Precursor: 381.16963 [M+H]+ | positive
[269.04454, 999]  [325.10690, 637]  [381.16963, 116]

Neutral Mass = 380.1624
Formula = C23H24O5
Precursor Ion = C23H25O5+
Fragments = 325.10690 C19H17O5+, 269.04454 C15H9O5+
Rdbe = 12
Class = Organoheterocyclic compounds / Benzopyrans
Np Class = Shikimates and Phenylpropanoids > Xanthones > Plant xanthones
Groups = phenol; benzene ring; prenyl
Name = 8-Desoxygartanin
Smiles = CC(C)=CCc1c(O)c(CC=C(C)C)c2oc3c(O)cccc3c(=O)c2c1O
Instrument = Orbitrap ID-X
Collision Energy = NCE 15/20/60 merged
